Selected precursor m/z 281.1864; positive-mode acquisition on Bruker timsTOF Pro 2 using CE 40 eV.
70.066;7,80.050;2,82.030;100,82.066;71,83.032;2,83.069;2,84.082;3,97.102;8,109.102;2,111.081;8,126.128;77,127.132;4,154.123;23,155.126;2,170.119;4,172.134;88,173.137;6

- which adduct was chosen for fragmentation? [M+H]+
- Candidate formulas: C15H24N2O3 (+1.5 ppm), C12H25FN2O4 (-2.5 ppm), C15H27ClF2 (+7.8 ppm), C15H24F4 (-8.2 ppm); 12 CHNOPSFCl formulas within 10 ppm
- Formula: C15H24N2O3
- What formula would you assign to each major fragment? 172.134 C9H18NO2+; 126.128 C8H16N+; 82.030 C4H4NO+
- Give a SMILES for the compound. C1CN(Cc2conc2CC)CCC1C(C)(C)C(=O)O
